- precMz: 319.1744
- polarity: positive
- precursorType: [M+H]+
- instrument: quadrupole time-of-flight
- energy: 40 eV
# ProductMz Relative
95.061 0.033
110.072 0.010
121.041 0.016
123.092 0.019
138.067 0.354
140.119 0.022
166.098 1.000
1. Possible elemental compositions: C14H21F3N4O (+1.2 ppm), C12H26N6S2 (+3.4 ppm), C14H24F2N4S (-5.8 ppm), C16H22N4O3 (-6.5 ppm), C9H22N10OS (-8.7 ppm); 27 CHNOPSFCl formulas within 10 ppm
2. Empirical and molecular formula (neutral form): C14H21F3N4O
3. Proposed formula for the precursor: C14H22F3N4O+
4. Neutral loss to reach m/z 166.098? C6H10F3N
5. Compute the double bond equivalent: 5
6. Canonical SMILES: CCn1nc(C)c(NC(=O)NC(C)(C2CC2)C(F)(F)F)c1C
